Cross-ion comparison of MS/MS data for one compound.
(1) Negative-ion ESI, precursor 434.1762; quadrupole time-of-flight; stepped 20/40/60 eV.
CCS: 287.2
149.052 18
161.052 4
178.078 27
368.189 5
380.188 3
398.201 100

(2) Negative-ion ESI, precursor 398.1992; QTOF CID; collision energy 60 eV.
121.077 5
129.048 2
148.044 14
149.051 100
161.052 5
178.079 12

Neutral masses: 399.2068 from 434.1762 as [M+Cl]-; 399.2065 from 398.1992 as [M-H]-.
1. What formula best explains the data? C21H26FN5O2
2. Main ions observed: from the [M-H]- precursor, 178.079 C9H9FN3-; 161.052 C9H6FN2-; 149.051 C8H6FN2-; 148.044 C8H5FN2-; 121.077 C7H9N2-
3. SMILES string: c1cnn(C(C)C)c1C1OCCCC1C(=O)NCCc1nc2cc(F)ccc2[nH]1
